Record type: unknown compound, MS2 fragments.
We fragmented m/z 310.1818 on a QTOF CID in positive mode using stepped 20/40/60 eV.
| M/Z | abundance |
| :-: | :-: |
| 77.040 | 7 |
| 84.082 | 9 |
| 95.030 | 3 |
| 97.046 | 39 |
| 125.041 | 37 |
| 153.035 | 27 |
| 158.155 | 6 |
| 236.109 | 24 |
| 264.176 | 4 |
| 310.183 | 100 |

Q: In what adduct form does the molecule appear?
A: [M+H]+
Q: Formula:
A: C17H24FNO3
Q: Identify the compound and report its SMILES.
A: CC(C)COC1CCN(C(C(=O)O)c2ccc(F)cc2)CC1
